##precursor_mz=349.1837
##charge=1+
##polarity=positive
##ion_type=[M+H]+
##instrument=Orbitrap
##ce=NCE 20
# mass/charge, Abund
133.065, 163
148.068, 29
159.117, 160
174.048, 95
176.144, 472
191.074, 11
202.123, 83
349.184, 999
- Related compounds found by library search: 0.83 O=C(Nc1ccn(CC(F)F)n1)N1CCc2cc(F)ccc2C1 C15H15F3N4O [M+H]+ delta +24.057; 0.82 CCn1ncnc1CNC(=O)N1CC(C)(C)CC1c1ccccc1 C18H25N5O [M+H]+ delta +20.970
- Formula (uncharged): C18H22F2N4O
- Please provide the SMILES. Cc1cc(C)cc(C2CCN(C(=O)Nc3cnn(CC(F)F)c3)C2)c1
